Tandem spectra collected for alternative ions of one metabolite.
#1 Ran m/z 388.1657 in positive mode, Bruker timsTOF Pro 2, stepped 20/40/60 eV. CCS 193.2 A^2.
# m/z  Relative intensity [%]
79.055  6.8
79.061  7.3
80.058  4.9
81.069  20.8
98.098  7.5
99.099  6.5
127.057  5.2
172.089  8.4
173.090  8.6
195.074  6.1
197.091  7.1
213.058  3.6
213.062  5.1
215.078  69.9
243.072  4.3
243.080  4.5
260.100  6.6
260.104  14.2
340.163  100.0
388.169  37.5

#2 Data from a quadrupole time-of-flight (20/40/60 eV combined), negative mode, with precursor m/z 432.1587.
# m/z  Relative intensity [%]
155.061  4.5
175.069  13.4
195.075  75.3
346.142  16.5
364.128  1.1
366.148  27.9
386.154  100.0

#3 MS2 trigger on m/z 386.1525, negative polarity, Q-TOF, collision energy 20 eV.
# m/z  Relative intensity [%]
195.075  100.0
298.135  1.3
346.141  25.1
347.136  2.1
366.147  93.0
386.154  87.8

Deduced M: 387.1584 from 388.1657 as [M+H]+, 387.1605 from 432.1587 as [M+HCOO]-, 387.1598 from 386.1525 as [M-H]-.
Question: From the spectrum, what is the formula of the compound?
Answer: C18H24F3N3OS
Question: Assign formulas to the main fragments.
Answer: from the [M+HCOO]- precursor, 386.154 C18H23F3N3OS-, 155.061 C10H7N2-
Question: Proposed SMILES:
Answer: CSC1CCCC(NC(=O)C2CCc3nc(C)nc(C(F)(F)F)c3C2)C1
Question: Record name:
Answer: 2-methyl-N-[3-(methylsulfanyl)cyclohexyl]-4-(trifluoromethyl)-5,6,7,8-tetrahydroquinazoline-6-carboxamide
